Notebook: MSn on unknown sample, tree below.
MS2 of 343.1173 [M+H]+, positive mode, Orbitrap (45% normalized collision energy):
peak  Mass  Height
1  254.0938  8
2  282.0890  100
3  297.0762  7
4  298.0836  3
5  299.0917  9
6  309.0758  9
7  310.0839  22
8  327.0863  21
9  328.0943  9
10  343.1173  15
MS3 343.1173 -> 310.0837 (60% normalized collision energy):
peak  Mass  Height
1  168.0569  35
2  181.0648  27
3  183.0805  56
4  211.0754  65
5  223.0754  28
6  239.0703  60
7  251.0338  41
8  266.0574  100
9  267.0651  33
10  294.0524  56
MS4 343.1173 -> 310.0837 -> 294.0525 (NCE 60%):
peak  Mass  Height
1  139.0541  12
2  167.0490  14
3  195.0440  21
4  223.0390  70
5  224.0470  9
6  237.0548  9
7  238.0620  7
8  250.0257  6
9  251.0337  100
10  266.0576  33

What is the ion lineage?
C19H19O6+ -(CH5O)-> C18H14O5+ -(CH4)-> C17H10O5+
Formula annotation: C19H18O6. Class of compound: Phenylpropanoids and polyketides / Flavonoids. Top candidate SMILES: COc1ccc(-c2oc3cc(OC)cc(OC)c3c(=O)c2OC)cc1. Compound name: Tetramethylkaempferol. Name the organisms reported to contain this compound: Kaempferia parviflora.
